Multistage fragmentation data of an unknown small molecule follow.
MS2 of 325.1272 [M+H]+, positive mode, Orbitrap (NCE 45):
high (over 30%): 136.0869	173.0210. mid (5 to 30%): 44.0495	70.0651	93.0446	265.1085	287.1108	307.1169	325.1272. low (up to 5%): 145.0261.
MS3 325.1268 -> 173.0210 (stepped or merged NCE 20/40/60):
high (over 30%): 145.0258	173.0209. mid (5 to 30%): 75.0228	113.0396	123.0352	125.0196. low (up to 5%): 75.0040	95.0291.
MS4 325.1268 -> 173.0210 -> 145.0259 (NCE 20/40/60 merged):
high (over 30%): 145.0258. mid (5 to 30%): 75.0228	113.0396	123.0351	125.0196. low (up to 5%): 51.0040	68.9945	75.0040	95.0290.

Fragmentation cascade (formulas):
C15H16F3N4O+ -(C7H12N4)-> C8H4F3O+ -(CO)-> C7H4F3+
1. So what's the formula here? C15H15F3N4O
2. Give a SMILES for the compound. c1(CNC(=O)c2ccccc2C(F)(F)F)nccc(N(C)C)n1
